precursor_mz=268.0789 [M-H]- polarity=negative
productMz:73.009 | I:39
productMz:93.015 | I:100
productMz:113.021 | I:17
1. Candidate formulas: C13H13F2NO3 (-0.6 ppm), C9H12FN7S (+1.1 ppm), C16H12FNO2 (+3.6 ppm); 23 CHNOPSFCl formulas within 10 ppm
2. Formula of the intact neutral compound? C13H13F2NO3
3. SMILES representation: O=C(O)C1CCCCN1C(=O)c1cc(F)cc(F)c1
4. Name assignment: 1-(3,5-difluorobenzoyl)piperidine-2-carboxylic acid
5. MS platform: Bruker timsTOF Pro 2
6. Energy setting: 60 eV
7. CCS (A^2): 158.7
